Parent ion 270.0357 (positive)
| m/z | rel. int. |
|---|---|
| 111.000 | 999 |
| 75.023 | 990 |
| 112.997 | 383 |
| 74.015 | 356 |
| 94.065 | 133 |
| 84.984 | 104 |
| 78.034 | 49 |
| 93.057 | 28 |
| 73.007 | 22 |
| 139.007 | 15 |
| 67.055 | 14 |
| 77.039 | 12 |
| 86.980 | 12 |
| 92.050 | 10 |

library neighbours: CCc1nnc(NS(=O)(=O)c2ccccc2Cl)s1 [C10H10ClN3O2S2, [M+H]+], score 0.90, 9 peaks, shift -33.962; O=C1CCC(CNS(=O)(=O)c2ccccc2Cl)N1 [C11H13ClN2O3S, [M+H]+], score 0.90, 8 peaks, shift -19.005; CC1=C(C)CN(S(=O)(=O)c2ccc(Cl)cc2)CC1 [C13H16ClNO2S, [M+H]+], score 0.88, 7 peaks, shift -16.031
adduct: [M+H-H2O]+
formula: C12H14ClNO3S
fragments: 111.000 C6H4Cl+; 75.023 C6H3+; 74.015 C6H2+
smiles: O=S(=O)(c1cccc(Cl)c1)N1CC(O)C2(CC2)C1
instrument: Bruker timsTOF Pro 2
collision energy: 60 eV
ccs: 154.3
